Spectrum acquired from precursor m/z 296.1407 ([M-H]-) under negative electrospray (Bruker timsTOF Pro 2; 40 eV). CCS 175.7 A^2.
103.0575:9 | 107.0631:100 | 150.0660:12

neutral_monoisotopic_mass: 297.1477. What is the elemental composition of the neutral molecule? C17H19N3O2. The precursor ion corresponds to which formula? C17H18N3O2-. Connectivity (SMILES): O=C(NC1c2ccccc2CCC1O)c1cnn2c1CCC2.
